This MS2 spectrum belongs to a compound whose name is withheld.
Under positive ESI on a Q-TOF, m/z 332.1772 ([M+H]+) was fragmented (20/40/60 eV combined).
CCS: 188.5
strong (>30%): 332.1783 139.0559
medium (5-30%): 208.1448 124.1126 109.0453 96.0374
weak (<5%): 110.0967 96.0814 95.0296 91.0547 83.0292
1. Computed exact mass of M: 331.1696
2. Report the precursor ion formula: C18H23FN3O2+
3. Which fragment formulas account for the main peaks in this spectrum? 208.1448 C11H18N3O+; 139.0559 C8H8FO+; 124.1126 C8H14N+; 109.0453 C7H6F+; 96.0374 C6H5F+; 91.0547 C7H7+
4. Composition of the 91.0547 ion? C7H7+
5. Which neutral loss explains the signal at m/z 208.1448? C7H5FO
6. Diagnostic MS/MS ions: 109.0453 = fluorobenzyl, 91.0547 = benzyl/tropylium
7. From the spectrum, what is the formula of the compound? C18H22FN3O2
8. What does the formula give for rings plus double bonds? 9
9. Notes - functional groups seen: methoxy; tertiary amine; benzene ring; piperidine; aryl fluoride
10. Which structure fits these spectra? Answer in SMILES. COc1ccc(Cc2noc(C34CCCN(CCC3)C4)n2)c(F)c1
11. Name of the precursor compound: 5-{3-[(2-fluoro-4-methoxyphenyl)methyl]-1,2,4-oxadiazol-5-yl}-1-azabicyclo[3.3.1]nonane
